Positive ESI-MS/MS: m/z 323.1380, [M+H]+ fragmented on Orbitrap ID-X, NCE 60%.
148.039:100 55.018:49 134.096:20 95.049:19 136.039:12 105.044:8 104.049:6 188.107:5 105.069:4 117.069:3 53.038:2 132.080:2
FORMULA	C19H18N2O3
PRECURSOR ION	C19H19N2O3+
FRAGMENTS	188.107 C12H14NO+; 148.039 C8H6NO2+; 136.039 C7H6NO2+; 134.096 C9H12N+; 105.069 C8H9+; 104.049 C7H6N+; 95.049 C6H7O+; 55.018 C3H3O+
SMILES	O=C(CCn1c(=O)oc2ccccc21)N1CCc2ccccc2C1
NAME	3-(3-(3,4-dihydroisoquinolin-2(1H)-yl)-3-oxopropyl)benzo[d]oxazol-2(3H)-one
